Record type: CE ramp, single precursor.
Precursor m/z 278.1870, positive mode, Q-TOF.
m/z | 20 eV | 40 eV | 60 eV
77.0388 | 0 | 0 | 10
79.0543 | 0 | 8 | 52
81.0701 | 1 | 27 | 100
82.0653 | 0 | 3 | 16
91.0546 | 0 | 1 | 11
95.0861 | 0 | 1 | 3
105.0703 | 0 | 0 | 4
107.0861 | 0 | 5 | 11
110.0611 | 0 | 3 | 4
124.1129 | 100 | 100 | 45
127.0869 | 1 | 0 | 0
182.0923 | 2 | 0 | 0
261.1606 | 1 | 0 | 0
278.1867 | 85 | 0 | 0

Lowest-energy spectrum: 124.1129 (C8H14N+) on top. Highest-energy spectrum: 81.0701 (C6H9+) on top.
1. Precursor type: [M+H]+
2. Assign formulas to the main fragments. 124.1129 C8H14N+, 107.0861 C8H11+, 91.0546 C7H7+, 82.0653 C5H8N+, 81.0701 C6H9+, 79.0543 C6H7+, 77.0388 C6H5+
3. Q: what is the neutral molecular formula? C15H23N3O2
4. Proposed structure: n1oc(CNC(=O)C2CC3CCCCC3N2)cc1CC
